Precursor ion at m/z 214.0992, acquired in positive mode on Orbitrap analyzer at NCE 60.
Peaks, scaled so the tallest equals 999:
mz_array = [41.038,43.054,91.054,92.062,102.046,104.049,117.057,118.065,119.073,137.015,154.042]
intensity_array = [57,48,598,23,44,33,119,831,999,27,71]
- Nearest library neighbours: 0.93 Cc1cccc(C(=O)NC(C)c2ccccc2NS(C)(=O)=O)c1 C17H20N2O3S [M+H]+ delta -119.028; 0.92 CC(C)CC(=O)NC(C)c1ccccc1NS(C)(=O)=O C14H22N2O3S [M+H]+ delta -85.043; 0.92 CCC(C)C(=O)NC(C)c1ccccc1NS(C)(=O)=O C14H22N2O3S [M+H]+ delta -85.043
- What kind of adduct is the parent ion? [M+H]+
- How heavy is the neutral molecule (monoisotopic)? 213.0920
- Molecular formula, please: C11H16ClNO
- Identify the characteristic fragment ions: 91.054 = benzyl/tropylium
- What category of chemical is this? Benzenoids > Benzene and substituted derivatives > Halobenzenes
- Which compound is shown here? Clorprenaline
- Structure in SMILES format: CC(C)NCC(O)c1ccccc1Cl
